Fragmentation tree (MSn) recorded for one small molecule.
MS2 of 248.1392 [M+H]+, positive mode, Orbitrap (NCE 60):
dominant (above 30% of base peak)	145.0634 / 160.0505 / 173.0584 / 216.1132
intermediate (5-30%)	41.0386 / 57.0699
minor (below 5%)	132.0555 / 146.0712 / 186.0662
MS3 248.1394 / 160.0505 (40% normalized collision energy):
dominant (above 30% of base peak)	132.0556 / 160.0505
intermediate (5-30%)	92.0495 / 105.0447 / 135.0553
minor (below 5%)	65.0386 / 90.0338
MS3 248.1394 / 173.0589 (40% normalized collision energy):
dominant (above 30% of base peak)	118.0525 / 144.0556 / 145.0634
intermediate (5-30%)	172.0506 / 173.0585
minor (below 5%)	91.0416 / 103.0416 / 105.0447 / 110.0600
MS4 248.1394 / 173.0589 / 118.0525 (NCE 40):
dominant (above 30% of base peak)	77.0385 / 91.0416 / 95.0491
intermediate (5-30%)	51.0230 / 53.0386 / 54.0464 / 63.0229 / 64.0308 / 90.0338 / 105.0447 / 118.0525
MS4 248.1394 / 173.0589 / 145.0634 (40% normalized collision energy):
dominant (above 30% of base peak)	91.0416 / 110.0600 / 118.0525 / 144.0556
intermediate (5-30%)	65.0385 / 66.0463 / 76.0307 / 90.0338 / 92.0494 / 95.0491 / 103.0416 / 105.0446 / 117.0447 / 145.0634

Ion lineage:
C13H18N3O2+, minus C5H12O gives C8H6N3O+
1. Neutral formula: C13H17N3O2
2. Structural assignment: CCCCc1ccc2nc(NC(=O)OC)[nH]c2c1
3. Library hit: Parbendazole
